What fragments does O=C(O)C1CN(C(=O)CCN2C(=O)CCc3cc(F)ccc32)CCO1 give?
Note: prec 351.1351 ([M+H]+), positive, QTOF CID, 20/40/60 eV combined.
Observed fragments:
[86.0601=3,103.0542=3,123.0608=2,124.0562=4,130.0656=8,135.0483=8,148.0565=3,150.0720=87,166.0670=37,178.0669=60,186.0767=2,191.0122=2,220.0777=100,351.1354=18]
Ion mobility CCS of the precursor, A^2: 176.1
